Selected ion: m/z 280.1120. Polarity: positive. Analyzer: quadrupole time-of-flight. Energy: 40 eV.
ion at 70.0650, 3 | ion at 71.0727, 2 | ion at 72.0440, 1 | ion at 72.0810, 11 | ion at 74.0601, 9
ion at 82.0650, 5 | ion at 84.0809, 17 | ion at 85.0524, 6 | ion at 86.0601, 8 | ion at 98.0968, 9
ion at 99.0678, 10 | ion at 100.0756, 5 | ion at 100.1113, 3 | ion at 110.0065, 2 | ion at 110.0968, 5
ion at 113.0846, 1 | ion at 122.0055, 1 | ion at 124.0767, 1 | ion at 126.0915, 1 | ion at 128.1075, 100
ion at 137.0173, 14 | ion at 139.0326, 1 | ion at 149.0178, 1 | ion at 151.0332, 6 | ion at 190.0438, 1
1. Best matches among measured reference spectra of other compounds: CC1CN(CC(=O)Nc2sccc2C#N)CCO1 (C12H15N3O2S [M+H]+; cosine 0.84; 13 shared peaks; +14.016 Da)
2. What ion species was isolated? [M+H]+
3. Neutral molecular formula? C13H17N3O2S
4. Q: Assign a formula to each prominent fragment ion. 137.0173 C6H5N2S+, 128.1075 C7H14NO+, 99.0678 C5H9NO+, 98.0968 C6H12N+, 86.0601 C4H8NO+, 84.0809 C5H10N+, 74.0601 C3H8NO+, 72.0810 C4H10N+
5. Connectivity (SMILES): CCC1CN(CC(=O)Nc2sccc2C#N)CCO1
